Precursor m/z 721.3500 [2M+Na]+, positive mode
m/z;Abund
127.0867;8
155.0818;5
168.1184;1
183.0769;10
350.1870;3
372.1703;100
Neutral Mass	349.1802
Formula	C18H24FN3O3
Smiles	CCN1CCN(CC(=O)NCC(C)(C)c2ccccc2F)C(=O)C1=O
Instrument	Bruker timsTOF Pro 2
Collision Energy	60 eV
Ccs	263.8
